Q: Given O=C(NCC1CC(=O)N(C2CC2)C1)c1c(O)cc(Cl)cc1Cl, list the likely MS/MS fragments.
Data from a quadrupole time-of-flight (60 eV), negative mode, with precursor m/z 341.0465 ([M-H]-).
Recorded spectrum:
89.0038 <100> "C6HO-", 124.9803 <87> "C6H2ClO-", 160.9562 <40> "C6H3Cl2O-"
Collision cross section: 178.8
